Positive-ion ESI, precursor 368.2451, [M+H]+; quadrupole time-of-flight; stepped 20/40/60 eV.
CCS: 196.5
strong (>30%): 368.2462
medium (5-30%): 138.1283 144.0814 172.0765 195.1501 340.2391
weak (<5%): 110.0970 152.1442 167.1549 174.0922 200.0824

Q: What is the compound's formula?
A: C21H29N5O
Q: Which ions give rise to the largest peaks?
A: 195.1501 C11H19N2O+; 174.0922 C11H12NO+; 138.1283 C9H16N+
Q: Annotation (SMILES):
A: Cc1c(CC(=O)N2CCCC3(CCN(C)CC3)C2)nnn1-c1ccccc1
